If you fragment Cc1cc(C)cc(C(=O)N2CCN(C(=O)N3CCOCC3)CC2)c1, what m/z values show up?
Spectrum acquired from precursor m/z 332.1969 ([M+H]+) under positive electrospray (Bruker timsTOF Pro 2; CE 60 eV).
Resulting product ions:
<peaks>
105.070/1.00 "C8H9+";
79.055/0.30;
77.039/0.25 "C6H5+";
103.055/0.23 "C8H7+";
133.065/0.21 "C9H9O+";
70.029/0.03 "C3H4NO+"
</peaks>
Ion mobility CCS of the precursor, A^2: 181.5
